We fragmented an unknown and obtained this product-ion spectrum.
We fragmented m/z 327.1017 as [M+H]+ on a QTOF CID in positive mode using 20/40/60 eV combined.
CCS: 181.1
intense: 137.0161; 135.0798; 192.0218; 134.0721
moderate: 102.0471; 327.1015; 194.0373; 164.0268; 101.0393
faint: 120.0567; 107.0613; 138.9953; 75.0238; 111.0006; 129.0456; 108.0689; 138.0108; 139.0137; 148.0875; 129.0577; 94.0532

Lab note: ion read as [M+H]+, so M = 327.1017 - 1.0073 = 326.0944 Da.
Filtering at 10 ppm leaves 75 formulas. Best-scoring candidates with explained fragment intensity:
C12H12F2N6O3 +1.6 ppm, 100%
C15H14N6OS -1.7 ppm, 100%
C17H15ClN4O +3.0 ppm, 100%
Both C17H15ClN4O and C12H12F2N6O3 account for the product ions equally. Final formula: C17H15ClN4O (+3.0 ppm, RDBE 12).
Given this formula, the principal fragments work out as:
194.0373 C10H9ClNO+, loss of C7H7N3
192.0218 C10H7ClNO+, loss of C7H9N3
164.0268 C9H7ClN+, loss of C8H9N3O
134.0721 C7H8N3+, loss of C10H8ClNO
Which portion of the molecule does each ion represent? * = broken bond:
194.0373 *Cc1coc(-c2ccc(Cl)cc2)n1
192.0218 *Cc1coc(-c2ccc(Cl)cc2)n1
134.0721 *N1CCc2cncnc2C1
The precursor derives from 2-(4-chlorophenyl)-4-({5H,6H,7H,8H-pyrido[3,4-d]pyrimidin-7-yl}methyl)-1,3-oxazole (C17H15ClN4O), SMILES Clc1ccc(-c2nc(CN3CCc4cncnc4C3)co2)cc1.
